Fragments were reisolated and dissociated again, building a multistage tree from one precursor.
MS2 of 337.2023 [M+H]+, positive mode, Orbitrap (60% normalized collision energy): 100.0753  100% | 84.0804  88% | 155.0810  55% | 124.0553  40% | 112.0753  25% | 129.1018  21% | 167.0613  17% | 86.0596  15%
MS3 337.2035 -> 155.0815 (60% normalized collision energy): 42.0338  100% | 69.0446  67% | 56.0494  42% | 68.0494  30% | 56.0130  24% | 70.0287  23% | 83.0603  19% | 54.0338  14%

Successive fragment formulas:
C17H26FN4O2+ -(C10H15FN2)-> C7H11N2O2+
Molecular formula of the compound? C17H25FN4O2. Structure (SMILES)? CC(NC(=O)N1CC(C)C(N2CCOCC2)C1)c1cncc(F)c1.
